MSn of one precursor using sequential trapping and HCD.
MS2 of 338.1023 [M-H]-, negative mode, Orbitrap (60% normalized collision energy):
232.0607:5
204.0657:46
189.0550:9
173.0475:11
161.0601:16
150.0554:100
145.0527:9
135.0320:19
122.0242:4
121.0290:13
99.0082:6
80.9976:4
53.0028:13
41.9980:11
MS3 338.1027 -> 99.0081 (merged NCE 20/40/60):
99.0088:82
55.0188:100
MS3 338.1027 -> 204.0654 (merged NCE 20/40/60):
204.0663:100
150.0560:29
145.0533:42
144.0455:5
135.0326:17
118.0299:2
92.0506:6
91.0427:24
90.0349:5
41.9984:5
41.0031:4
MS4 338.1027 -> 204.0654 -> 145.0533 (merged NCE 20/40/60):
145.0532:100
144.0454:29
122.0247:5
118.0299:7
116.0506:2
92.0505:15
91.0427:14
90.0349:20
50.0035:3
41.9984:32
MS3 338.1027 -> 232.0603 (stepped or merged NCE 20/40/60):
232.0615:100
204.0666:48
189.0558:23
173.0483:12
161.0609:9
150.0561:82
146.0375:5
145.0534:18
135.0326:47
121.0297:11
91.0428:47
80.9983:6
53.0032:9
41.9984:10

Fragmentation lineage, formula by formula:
C19H16NO5- -(C15H13NO2)-> C4H3O3-
C19H16NO5- -(C8H6O2)-> C11H10NO3- -(C2H3O2)-> C9H7NO-
C19H16NO5- -(C7H6O)-> C12H10NO4-
Write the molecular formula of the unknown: C19H17NO5. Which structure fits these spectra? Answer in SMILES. COC(=O)c1ccc(NC(=O)C2CC(=O)OC2c2ccccc2)cc1.
